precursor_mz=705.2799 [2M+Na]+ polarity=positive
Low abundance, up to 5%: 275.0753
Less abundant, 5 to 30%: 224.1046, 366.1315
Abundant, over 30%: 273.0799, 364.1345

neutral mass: 341.1449
formula: C20H23NO2S
groups: amide, benzene ring
smiles: O=C(NCCS(=O)Cc1ccccc1)C1(c2ccccc2)CCC1
instrument: Bruker timsTOF Pro 2
collision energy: 40 eV
ccs: 267.6
